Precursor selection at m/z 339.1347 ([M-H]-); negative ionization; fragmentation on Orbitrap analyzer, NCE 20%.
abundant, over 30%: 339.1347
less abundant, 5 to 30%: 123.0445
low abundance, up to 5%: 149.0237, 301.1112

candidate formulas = C11H24N4O6S (+0.9 ppm), C19H20N2O4 (-1.0 ppm), C19H23ClF2O (+4.2 ppm), C10H19F3N8S (+4.2 ppm); 31 CHNOPSFCl formulas within 5 ppm
formula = C19H20N2O4
fragments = 123.0445 C7H7O2-
smiles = Cc1cc(=O)oc(C)c1C(=O)Nc1ccccc1C(=O)N1CCCC1
name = 4,6-dimethyl-2-oxo-N-[2-(1-pyrrolidinylcarbonyl)phenyl]-2H-pyran-5-carboxamide
